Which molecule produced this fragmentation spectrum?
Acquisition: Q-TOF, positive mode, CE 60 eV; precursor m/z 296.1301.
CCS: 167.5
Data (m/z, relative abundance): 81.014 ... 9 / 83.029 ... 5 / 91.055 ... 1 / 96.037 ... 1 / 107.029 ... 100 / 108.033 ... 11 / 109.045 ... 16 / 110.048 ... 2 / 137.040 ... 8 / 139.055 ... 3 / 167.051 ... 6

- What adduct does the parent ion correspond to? [M+H]+
- MONOISOTOPIC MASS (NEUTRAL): 295.1220
- m/z 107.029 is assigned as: C7H4F+
- Top-ranked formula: C15H18FNO4
- Structural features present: carboxylic acid; amide; methoxy; benzene ring; pyrrolidine; aryl fluoride
- Suggested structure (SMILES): COCc1cc(C(=O)N2CCC(C)(C(=O)O)C2)ccc1F
